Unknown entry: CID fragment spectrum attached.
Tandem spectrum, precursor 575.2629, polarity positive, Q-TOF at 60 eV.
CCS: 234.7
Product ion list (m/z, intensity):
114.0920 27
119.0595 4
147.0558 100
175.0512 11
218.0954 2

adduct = [2M+H]+
formula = C15H17N3O3
smiles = O=C(Cn1c(=O)[nH]c2ccccc21)N1CCOCC12CC2
